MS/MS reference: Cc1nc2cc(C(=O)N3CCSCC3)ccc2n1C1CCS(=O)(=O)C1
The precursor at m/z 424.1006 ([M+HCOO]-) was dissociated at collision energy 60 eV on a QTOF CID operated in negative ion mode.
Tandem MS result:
- big peaks [above 30% of base peak]: 200.082 [C11H10N3O-], 260.086 [C13H14N3OS-]
- mid-size peaks [5-30%]: 130.054 [C8H6N2-], 131.061 [C8H7N2-], 173.073 [C10H9N2O-]
- small peaks [below 5%]: 185.058
CCS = 204.9
